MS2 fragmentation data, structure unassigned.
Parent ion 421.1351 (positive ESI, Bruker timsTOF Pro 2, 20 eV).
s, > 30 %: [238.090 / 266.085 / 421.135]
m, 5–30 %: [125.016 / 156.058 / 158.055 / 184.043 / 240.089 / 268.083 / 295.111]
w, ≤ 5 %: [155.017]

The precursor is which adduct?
[M+H]+
Monoisotopic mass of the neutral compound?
420.1274
Ion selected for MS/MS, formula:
C21H26ClN2O3S+
Annotate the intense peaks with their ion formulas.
295.111 C14H19N2O3S+, 266.085 C13H16NO3S+, 238.090 C12H16NO2S+, 184.043 C8H10NO2S+, 156.058 C8H11ClN+, 125.016 C7H6Cl+
Fragment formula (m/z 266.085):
C13H16NO3S+
To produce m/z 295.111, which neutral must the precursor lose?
C7H7Cl
Motif-indicating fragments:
125.016 = chlorobenzyl
Predicted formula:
C21H25ClN2O3S
RDBE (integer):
10
Which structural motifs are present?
amide; sulfonamide; benzene ring; piperidine; aryl chloride
Output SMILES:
Cc1ccc(S(=O)(=O)N2CCC(C(=O)N(C)Cc3cccc(Cl)c3)CC2)cc1
